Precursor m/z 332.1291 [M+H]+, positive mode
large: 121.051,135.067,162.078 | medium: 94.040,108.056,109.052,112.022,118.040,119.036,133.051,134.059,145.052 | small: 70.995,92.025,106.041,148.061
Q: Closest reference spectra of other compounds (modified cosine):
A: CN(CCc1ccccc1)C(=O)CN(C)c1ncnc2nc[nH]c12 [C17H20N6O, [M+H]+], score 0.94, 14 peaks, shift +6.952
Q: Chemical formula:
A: C14H17N7OS
Q: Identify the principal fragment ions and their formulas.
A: 162.078 C7H8N5+; 145.052 C7H5N4+; 133.051 C6H5N4+; 121.051 C5H5N4+; 119.036 C5H3N4+; 112.022 C5H6NS+
Q: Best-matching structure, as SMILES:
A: Cc1nc(CN(C)C(=O)CN(C)c2ncnc3nc[nH]c23)cs1
Q: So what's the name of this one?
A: N-methyl-2-[methyl(7H-purin-6-yl)amino]-N-[(2-methyl-1,3-thiazol-4-yl)methyl]acetamide
Q: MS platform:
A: Bruker timsTOF Pro 2
Q: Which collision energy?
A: 60 eV
Q: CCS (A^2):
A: 171.1
